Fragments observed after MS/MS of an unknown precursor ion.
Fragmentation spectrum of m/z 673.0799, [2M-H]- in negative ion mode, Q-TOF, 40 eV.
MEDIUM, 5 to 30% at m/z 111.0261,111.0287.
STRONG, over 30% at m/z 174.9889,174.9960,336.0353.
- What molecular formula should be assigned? C15H15NO4S2
- List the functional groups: carboxylic acid, aniline nitrogen, sulfonamide, benzene ring, thiophene
- Annotation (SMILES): Cc1cc(S(=O)(=O)N2c3ccccc3CC2C(=O)O)sc1C
